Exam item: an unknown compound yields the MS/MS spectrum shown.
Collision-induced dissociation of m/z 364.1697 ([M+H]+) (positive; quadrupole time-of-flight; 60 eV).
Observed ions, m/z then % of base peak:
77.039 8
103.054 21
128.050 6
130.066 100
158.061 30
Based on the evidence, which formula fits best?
C18H25N3O3S
SMILES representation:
CCN(C1CCN(C(=O)c2cccc3c2ccn3C)CC1)S(C)(=O)=O
